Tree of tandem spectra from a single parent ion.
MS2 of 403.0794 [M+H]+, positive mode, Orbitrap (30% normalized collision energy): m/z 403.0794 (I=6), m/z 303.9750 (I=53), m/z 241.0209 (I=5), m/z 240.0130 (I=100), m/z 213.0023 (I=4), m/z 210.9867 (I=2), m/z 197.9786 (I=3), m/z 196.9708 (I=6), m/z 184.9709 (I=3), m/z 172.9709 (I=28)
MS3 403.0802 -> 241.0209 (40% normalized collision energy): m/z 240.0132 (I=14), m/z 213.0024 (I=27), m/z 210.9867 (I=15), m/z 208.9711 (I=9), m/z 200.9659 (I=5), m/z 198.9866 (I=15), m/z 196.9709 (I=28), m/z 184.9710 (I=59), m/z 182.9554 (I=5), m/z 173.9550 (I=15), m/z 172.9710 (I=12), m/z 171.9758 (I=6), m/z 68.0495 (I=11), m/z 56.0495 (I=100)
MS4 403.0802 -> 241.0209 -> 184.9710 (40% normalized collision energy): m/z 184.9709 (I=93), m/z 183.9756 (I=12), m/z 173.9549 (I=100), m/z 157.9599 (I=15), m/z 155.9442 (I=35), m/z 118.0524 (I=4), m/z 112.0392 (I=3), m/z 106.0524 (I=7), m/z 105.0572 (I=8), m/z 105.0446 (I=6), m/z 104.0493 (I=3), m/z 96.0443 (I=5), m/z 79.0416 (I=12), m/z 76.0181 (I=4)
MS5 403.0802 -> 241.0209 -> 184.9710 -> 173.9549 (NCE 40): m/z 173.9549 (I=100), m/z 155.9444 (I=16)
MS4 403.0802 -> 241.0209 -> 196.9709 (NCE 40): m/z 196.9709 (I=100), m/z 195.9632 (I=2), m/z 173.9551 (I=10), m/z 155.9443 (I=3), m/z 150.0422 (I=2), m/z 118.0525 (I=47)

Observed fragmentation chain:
C15H24BrN4O2S+ -(C6H12NO2S)-> C9H12BrN3+ -(C3H6N)-> C6H6BrN2+
C15H24BrN4O2S+ -(C6H12NO2S)-> C9H12BrN3+ -(C2H6N)-> C7H6BrN2+
Formula	C15H23BrN4O2S
Smiles	CC1CCN(S(=O)(=O)N2CCN(c3ccc(Br)cn3)CC2)CC1
